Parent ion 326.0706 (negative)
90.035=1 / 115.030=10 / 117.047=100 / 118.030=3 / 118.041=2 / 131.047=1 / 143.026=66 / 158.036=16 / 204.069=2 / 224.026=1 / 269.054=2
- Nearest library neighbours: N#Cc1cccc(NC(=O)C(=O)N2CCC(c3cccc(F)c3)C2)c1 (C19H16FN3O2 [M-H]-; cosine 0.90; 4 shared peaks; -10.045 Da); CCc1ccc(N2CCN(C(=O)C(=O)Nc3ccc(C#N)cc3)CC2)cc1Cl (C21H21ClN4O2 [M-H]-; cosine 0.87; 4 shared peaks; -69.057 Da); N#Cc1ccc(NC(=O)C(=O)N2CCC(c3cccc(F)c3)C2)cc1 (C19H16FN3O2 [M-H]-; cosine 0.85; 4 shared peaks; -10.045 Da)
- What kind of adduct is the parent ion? [M-H]-
- Candidate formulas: C17H14ClN3O2 (+1.3 ppm), C8H15F5N3O3P (+2.3 ppm), C7H17F3N3O6P (-8.7 ppm); 72 CHNOPSFCl formulas within 10 ppm
- Provide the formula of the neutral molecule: C17H14ClN3O2
- Best-matching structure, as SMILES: Cc1nnc(-c2ccc(NC(=O)c3cccc(Cl)c3C)cc2)o1
- MS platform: Bruker timsTOF Pro 2
- Energy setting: 60 eV
- CCS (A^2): 182.3
